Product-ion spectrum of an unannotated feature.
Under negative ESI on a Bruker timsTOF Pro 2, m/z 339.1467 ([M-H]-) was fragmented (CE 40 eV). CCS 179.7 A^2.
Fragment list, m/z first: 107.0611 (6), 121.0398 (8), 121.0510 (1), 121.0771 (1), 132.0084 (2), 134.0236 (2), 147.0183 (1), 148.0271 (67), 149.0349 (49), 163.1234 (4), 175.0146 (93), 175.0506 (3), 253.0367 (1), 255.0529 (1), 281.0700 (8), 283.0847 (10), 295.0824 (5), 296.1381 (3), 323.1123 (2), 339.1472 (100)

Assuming [M-H]-, what neutral mass results? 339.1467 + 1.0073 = 340.1540 Da.
My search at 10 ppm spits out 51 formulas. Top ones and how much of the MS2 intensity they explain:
C11H20N10OS -0.7 ppm, 100%
C18H20N4O3 +1.3 ppm, 100%
C16H25N2O4P -3.6 ppm, 100%
Equal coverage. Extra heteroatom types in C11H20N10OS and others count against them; C18H20N4O3 stands (+1.3 ppm, RDBE 11).
Key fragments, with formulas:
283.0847 C14H11N4O3-, loss of butene (C4H8)
175.0146 C8H3N2O3-, loss of C10H16N2
149.0349 C7H5N2O2-, loss of C11H14N2O
148.0271 C7H4N2O2-, loss of C11H15N2O
121.0398 C6H5N2O-, loss of C12H14N2O2
Suggested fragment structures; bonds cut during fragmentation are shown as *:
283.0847 *n1ncc(C(=O)Nc2ccc3oc(=O)[nH]c3c2)c1C1CC1
175.0146 *C(=O)Nc1ccc2oc(=O)[nH]c2c1
149.0349 *Nc1ccc2oc(=O)[nH]c2c1
148.0271 *Nc1ccc2oc(=O)[nH]c2c1
Answer: C18H20N4O3, CC(C)Cn1ncc(C(=O)Nc2ccc3oc(=O)[nH]c3c2)c1C1CC1
Caveat: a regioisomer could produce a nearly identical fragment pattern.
